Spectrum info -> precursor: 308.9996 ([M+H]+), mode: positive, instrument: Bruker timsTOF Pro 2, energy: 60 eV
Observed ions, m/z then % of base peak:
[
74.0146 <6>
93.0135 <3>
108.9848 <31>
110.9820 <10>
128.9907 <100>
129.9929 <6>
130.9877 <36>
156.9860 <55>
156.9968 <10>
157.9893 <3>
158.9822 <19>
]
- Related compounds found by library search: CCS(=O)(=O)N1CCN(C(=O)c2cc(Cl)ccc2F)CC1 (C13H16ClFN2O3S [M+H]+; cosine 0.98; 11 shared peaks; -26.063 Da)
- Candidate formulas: C14H7Cl2FN2O (+1.2 ppm), C9H12ClF3O2S2 (+1.3 ppm), C13H7ClFN2O2P (+1.8 ppm), C8HF5N6S (+6.4 ppm); 82 CHNOPSFCl formulas within 10 ppm
- Which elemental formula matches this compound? C14H7Cl2FN2O
- Interpreted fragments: 156.9860 C7H3ClFO+, 128.9907 C6H3ClF+, 74.0146 C6H2+
- Which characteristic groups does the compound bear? amide; nitrile; benzene ring; aryl fluoride; aryl chloride
- Molecular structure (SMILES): N#Cc1ccc(NC(=O)c2ccc(Cl)cc2F)cc1Cl
- Identify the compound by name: 4-chloro-N-(3-chloro-4-cyanophenyl)-2-fluorobenzamide
